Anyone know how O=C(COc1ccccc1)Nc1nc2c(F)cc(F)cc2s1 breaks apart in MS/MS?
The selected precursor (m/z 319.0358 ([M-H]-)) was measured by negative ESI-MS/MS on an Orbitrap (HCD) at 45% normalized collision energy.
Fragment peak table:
strong (>30%): 184.9980 [C7H3F2N2S-] 93.0339 [C6H5O-]
medium (5-30%): 183.9903 [C7H2F2N2S-] 169.9872 [C7H2F2NS-] 261.0294
weak (<5%): 164.9919 [C7H2FN2S-] 319.0349 [C15H9F2N2O2S-] 185.9821
